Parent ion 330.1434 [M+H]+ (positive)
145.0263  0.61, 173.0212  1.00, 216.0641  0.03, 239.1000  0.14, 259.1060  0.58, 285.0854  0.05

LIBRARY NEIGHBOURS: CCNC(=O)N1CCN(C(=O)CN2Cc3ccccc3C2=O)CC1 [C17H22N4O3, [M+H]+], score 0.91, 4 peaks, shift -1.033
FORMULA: C15H18F3N3O2
FRAGMENTS: 285.0854 C13H12F3N2O2+; 259.1060 C12H14F3N2O+; 216.0641 C10H9F3NO+; 173.0212 C8H4F3O+; 145.0263 C7H4F3+
SMILES: CCNC(=O)N1CCN(C(=O)c2ccccc2C(F)(F)F)CC1
INSTRUMENT: Bruker timsTOF Pro 2
COLLISION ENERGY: 20/40/60 eV combined
